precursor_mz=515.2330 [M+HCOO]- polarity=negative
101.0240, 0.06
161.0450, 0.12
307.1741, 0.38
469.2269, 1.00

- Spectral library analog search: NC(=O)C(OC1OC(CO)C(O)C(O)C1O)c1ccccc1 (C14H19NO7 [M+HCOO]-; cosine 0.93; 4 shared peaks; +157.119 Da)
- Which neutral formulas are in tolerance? C19H33F3N4O6 (-0.9 ppm), C20H35ClN8OS (+1.0 ppm), C27H35ClN2O3 (+2.5 ppm), C20H38O12 (-3.3 ppm); 85 CHNOPSFCl formulas within 5 ppm
- MolecularFormula: C20H38O12
- Any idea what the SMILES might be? CC(C)CCC(O)CCOC1OC(CO)C(O)C(O)C1OC1OC(CO)C(O)C(O)C1O
- Instrument: Orbitrap ID-X
- Energy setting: NCE 20%
